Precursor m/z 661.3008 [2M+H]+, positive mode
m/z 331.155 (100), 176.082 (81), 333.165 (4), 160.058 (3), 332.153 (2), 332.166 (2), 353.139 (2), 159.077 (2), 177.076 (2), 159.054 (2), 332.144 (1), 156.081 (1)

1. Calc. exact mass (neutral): 330.1481
2. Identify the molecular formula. C20H18N4O
3. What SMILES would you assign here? c1(C(=O)NC2(c3ccc(C#N)cc3)CCC2)nn(C)c2ccccc12
4. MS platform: Bruker timsTOF Pro 2
5. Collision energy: 20 eV
6. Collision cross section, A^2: 247.6
